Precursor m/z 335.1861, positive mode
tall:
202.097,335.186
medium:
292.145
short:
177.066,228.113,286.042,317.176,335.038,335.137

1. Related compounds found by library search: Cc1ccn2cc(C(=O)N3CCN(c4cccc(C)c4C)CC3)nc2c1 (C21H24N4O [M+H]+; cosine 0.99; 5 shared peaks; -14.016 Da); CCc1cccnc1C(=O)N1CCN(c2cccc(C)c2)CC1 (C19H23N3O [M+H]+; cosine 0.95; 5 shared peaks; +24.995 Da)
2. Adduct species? [M+H]+
3. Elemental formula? C20H22N4O
4. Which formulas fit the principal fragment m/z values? 292.145 C18H18N3O+; 202.097 C11H12N3O+
5. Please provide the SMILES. Cc1ccc2nc(C(=O)N3CCN(c4ccccc4C)CC3)cn2c1
6. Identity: 1-{6-METHYLIMIDAZO[1,2-A]PYRIDINE-2-CARBONYL}-4-(2-METHYLPHENYL)PIPERAZINE
7. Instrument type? Orbitrap ID-X
8. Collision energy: NCE 20
